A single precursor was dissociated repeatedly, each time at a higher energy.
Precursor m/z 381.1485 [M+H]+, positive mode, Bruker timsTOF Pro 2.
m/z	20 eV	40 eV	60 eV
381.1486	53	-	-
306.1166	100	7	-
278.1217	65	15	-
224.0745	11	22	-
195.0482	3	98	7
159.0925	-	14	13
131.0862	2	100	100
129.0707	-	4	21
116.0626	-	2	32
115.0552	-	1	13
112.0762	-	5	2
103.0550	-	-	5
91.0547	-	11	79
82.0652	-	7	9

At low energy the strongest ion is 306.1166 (C16H20NO3S+), but at high energy 131.0862 (C10H11+) outgrows it.
- Peak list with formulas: 306.1166 C16H20NO3S+; 278.1217 C15H20NO2S+; 224.0745 C11H14NO2S+; 195.0482 C10H11O2S+; 131.0862 C10H11+; 129.0707 C10H9+; 116.0626 C9H8+; 115.0552 C9H7+
- So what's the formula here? C18H24N2O5S
- SMILES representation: c1c(S(=O)(=O)N2CCC(C(=O)NCC(=O)O)CC2)ccc2c1CCCC2
